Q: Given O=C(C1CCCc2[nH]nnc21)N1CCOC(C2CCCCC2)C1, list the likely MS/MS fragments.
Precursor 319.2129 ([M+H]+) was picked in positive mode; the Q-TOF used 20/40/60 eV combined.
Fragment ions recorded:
{"m_z": [94.066, 122.062, 166.088, 170.155, 193.109, 196.134, 291.208, 319.214], "intensity": [238, 349, 121, 242, 177, 123, 378, 999]}
